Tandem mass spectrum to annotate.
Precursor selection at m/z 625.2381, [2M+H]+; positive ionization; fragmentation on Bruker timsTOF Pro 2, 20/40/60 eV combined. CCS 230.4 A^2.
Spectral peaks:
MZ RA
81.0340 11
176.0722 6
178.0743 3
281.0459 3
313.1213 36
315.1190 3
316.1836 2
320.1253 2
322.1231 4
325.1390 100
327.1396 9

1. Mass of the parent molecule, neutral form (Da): 312.1144
2. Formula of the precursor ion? C28H41N4O8S2+
3. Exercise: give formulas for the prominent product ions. 313.1213 C14H21N2O4S+, 81.0340 C5H5O+
4. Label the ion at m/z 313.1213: C14H21N2O4S+
5. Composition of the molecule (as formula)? C14H20N2O4S
6. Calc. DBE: 6
7. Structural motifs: amide, sulfonamide, furan
8. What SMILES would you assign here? CC1CC1C(=O)N1CC(CS(=O)(=O)NCc2ccco2)C1
